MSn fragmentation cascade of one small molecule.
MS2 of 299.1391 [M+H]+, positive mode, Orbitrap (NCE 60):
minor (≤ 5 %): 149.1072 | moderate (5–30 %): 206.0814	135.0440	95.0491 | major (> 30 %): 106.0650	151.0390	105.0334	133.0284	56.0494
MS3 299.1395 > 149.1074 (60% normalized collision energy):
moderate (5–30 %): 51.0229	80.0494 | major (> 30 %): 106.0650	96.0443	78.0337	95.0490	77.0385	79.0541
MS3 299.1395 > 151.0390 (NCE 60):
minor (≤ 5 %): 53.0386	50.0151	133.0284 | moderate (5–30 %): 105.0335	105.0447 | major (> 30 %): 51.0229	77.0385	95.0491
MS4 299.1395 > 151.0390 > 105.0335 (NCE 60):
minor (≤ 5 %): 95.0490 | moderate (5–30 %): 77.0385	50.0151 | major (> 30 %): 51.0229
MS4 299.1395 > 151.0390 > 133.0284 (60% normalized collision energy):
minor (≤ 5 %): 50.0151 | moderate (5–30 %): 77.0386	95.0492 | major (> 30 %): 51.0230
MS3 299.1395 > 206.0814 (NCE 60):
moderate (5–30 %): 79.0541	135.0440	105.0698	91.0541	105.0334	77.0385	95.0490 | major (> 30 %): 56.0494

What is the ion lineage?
C17H19N2O3+ -(C8H6O3)-> C9H13N2+
C17H19N2O3+ -(C9H12N2)-> C8H7O3+ -(CH2O2)-> C7H5O+
C17H19N2O3+ -(C9H12N2)-> C8H7O3+ -(H2O)-> C8H5O2+
C17H19N2O3+ -(C6H7N)-> C11H12NO3+
Q: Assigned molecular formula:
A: C17H18N2O3
Q: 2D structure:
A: O=C(O)c1cccc2c1OCCN(CCc1cccnc1)C2
